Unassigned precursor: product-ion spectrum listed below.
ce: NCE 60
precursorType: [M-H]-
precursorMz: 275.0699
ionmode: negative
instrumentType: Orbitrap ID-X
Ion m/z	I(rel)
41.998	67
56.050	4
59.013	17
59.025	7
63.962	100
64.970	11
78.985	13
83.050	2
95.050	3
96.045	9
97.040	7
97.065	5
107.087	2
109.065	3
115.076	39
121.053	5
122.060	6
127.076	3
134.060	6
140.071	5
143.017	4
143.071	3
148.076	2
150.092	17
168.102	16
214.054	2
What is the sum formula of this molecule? C10H16N2O5S. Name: Biotin sulfone. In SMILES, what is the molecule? O=C(O)CCCCC1C2NC(=O)NC2CS1(=O)=O.
